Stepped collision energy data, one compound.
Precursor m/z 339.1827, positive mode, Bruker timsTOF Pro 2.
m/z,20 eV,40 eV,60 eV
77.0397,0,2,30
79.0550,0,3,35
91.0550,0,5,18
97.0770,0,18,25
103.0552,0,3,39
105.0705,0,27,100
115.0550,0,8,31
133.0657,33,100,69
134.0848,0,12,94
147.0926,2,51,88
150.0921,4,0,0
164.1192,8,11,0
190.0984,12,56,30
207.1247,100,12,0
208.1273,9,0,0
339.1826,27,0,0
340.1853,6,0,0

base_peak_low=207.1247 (C10H15N4O+); base_peak_high=105.0705 (C8H9+)
1. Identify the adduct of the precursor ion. [M+H]+
2. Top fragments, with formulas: 207.1247 C10H15N4O+; 190.0984 C10H12N3O+; 164.1192 C9H14N3+; 147.0926 C9H11N2+; 134.0848 C8H10N2+; 133.0657 C9H9O+; 115.0550 C9H7+; 105.0705 C8H9+
3. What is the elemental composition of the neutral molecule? C19H22N4O2
4. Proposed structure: C1(O)Cc2ccccc2C1NC(=O)NCCc1cnc(C2CC2)nc1
